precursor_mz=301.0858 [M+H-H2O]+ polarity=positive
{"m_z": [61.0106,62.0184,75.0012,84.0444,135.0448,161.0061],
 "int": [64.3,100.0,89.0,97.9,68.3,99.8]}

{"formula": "C20H14O4", "class": "Benzenoids > Benzene and substituted derivatives > Benzophenones", "groups": "carboxylic acid; ketone; phenol; benzene ring", "smiles": "O=C(O)c1ccccc1C(=O)c1ccc(O)c(-c2ccccc2)c1", "name": "Fendizoic acid", "instrument": "Orbitrap ID-X", "collision_energy": "NCE 60"}
